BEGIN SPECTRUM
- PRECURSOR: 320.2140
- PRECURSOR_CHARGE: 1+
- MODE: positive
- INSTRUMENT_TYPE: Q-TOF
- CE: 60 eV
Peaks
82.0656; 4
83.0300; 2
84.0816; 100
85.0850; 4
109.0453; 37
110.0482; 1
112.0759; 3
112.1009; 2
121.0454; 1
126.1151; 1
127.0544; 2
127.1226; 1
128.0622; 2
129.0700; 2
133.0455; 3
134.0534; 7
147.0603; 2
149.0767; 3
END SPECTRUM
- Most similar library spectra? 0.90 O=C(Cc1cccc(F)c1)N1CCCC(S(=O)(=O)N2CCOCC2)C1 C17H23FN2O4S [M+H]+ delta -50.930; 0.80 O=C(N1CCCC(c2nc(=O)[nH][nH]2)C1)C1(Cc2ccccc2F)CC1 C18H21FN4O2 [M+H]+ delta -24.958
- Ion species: [M+H]+
- Neutral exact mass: 319.2060
- Which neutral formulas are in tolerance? C18H26FN3O (+2.3 ppm), C10H25N9O3 (-4.1 ppm), C21H25N3 (+5.9 ppm), C11H23F2N9 (+7.1 ppm); 13 CHNOPSFCl formulas within 10 ppm
- Molecular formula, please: C18H26FN3O
- Annotated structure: c1cc(F)cc(C2CC(NC(=O)N3CCCC(N(C)C)C3)C2)c1
